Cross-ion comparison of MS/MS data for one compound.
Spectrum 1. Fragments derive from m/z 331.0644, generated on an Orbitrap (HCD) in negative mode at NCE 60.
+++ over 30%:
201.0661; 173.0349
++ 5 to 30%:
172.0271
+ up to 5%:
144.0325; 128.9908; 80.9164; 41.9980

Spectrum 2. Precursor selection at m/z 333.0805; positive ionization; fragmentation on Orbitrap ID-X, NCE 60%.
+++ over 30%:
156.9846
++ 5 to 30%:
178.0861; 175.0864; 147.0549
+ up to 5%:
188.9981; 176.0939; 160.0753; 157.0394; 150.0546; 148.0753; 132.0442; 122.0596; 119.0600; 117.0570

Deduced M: 332.0717 from 331.0644 as [M-H]-; 332.0732 from 333.0805 as [M+H]+.
Formula: C17H14ClFN2O2
Fragments: from the [M+H]+ precursor, 175.0864 C10H11N2O+; 160.0753 C10H10NO+; 156.9846 C7H3ClFO+; 147.0549 C8H7N2O+
Smiles: CCN1C(=O)Cc2cc(NC(=O)c3c(F)cccc3Cl)ccc21
